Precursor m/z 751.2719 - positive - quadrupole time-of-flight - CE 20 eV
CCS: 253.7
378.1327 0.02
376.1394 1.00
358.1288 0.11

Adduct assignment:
[2M+H]+
Which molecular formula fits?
C17H23F2NO4S
